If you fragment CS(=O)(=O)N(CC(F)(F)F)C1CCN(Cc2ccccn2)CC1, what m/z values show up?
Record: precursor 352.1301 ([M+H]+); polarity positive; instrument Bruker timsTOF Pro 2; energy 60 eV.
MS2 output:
over 30%: m/z 92.0495 [C6H6N+] 93.0573 [C6H7N+] 193.0954 [C8H12F3N2+]
5 to 30%: m/z 80.0495 [C5H6N+] 82.0652 [C5H8N+] 96.0807 [C6H10N+] 121.0764 [C7H9N2+] 123.0294 138.0529 [C5H7F3N+] 151.0610 152.0681 [C6H9F3N+]
up to 5%: m/z 65.0386 [C5H5+] 68.0494 [C4H6N+] 78.0338 [C5H4N+] 83.0725 [C5H9N+] 110.0212 [C3H3F3N+] 119.0611 126.0528 [C4H7F3N+] 147.0921 [C9H11N2+] 179.0791 [C7H10F3N2+]
CCS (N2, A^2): 174.6
